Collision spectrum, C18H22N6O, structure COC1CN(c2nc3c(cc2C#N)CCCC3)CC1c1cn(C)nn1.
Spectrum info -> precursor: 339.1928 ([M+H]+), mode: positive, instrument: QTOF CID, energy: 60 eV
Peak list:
80.050:62[C5H6N+] 94.066:57 107.061:100[C6H7N2+] 170.072:61[C10H8N3+] 196.089:52[C12H10N3+] 210.102:71[C13H12N3+] 236.116:84 263.129:59[C16H15N4+]
Ion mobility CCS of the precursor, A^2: 181.7
